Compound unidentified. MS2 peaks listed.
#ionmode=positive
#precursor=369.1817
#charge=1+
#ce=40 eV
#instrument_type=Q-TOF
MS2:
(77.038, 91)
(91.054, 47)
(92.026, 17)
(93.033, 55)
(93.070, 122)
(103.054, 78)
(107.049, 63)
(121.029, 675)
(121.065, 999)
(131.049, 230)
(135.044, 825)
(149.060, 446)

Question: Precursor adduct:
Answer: [M+H]+
Question: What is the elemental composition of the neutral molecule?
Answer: C21H24N2O4
Question: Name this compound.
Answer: 1-(2-ethoxybenzoyl)-4-(4-methoxybenzoyl)piperazine
Question: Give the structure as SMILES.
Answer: CCOc1ccccc1C(=O)N1CCN(C(=O)c2ccc(OC)cc2)CC1
